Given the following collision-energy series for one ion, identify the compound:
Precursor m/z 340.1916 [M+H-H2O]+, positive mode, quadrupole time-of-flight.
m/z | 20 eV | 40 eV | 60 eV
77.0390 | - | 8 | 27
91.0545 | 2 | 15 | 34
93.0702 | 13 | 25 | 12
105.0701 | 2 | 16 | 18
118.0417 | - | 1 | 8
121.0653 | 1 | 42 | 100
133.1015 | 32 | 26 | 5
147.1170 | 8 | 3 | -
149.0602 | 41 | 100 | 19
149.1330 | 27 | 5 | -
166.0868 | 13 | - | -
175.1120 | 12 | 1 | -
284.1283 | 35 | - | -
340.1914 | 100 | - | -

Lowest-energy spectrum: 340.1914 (C21H26NO3+) on top. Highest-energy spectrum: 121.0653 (C8H9O+) on top.
Q: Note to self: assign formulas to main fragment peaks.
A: 284.1283 C17H18NO3+, 175.1120 C12H15O+, 166.0868 C9H12NO2+, 149.1330 C11H17+, 149.0602 C9H9O2+, 133.1015 C10H13+, 121.0653 C8H9O+, 105.0701 C8H9+
Q: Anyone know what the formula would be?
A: C21H27NO4
Q: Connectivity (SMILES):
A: COC(=O)c1ccc(CNC(=O)CC23CC4CC(CC(O)(C4)C2)C3)cc1
